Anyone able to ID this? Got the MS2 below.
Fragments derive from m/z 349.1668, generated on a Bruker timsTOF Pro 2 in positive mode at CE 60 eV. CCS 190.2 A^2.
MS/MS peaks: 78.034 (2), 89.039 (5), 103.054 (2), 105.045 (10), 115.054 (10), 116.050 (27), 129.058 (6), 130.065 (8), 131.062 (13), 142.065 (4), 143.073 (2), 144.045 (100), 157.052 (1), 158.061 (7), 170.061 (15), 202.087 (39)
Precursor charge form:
[M+H]+
Identify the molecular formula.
C20H20N4O2
List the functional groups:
amide; methoxy; benzene ring; pyridine; indole; imidazole
Identify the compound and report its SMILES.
COCCn1cc(C(=O)NCc2cn3ccccc3n2)c2ccccc21
